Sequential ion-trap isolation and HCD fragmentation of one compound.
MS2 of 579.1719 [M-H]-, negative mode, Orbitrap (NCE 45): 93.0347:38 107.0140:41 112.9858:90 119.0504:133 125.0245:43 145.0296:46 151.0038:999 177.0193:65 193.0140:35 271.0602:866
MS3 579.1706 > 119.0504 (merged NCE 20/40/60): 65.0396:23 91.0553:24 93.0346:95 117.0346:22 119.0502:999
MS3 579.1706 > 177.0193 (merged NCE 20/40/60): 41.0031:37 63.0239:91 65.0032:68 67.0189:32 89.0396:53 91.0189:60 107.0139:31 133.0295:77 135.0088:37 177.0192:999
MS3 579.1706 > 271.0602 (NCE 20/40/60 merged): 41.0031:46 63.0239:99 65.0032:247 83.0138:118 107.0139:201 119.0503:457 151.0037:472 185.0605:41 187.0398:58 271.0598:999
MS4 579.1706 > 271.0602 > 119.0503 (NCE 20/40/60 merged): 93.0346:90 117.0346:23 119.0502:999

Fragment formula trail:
C27H31O14- -(C19H24O13)-> C8H7O-
C27H31O14- -(C18H26O10)-> C9H5O4-
C27H31O14- -(C12H20O9)-> C15H11O5- -(C7H4O4)-> C8H7O-
Anyone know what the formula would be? C27H32O14
Biosynthetic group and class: Shikimates and Phenylpropanoids > Flavonoids > Flavanones
Top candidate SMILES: CC1OC(OCC2OC(Oc3cc(O)c4c(c3)OC(c3ccc(O)cc3)CC4=O)C(O)C(O)C2O)C(O)C(O)C1O
What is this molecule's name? Naringenin-7-O-rutinoside
Organism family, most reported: Rutaceae
